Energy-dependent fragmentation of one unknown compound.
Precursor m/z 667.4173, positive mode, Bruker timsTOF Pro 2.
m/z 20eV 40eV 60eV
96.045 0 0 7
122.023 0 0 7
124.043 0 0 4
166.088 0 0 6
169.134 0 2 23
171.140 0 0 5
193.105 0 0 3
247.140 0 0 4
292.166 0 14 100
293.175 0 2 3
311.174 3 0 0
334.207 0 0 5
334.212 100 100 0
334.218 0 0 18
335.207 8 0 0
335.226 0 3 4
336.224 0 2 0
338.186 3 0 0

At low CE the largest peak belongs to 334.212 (C18H28N3O3+); by high CE, 292.166 (C15H22N3O3+) is largest.
Question: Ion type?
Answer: [2M+H]+
Question: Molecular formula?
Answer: C18H27N3O3
Question: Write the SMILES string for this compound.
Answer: CC(C)Oc1cncc(C(=O)N2CCC(N3CCOCC3)C2C)c1
